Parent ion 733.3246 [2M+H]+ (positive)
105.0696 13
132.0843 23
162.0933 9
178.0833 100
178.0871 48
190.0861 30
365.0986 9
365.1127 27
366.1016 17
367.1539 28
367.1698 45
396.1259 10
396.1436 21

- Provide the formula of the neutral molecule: C21H22N2O4
- Fragment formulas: 190.0861 C11H12NO2+, 178.0871 C10H12NO2+, 162.0933 C10H12NO+, 105.0696 C8H9+
- Resolved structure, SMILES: Cc1cc(C)cc(C(=O)NCC(=O)N2CCc3ccccc3C2C(=O)O)c1
- Which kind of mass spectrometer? Bruker timsTOF Pro 2
- Which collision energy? stepped 20/40/60 eV
- Collision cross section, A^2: 271.2
